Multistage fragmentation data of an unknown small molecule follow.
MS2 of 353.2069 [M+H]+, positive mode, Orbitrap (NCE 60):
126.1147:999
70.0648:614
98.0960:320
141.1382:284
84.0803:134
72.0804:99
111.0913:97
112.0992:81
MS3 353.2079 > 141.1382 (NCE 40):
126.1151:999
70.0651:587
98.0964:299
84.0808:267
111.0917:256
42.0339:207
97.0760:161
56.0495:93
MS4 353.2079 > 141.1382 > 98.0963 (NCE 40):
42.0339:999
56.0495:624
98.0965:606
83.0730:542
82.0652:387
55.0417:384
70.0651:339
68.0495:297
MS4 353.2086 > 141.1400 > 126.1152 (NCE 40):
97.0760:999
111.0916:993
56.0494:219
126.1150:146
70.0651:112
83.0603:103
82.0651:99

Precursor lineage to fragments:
C19H25N6O+ -(C11H8N4O)-> C8H17N2+ -(C2H5N)-> C6H12N+
{"formula": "C19H24N6O", "smiles": "CCN1CCN(Cc2nc3c(cnn3-c3ccccc3)c(=O)[nH]2)CC1C"}
